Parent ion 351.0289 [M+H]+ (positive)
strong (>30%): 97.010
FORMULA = C15H14N2O2S3
SMILES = O=S(=O)(c1cccs1)N(Cc1ccsc1)Cc1ccccn1
INSTRUMENT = Orbitrap ID-X
COLLISION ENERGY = 60% (normalized)
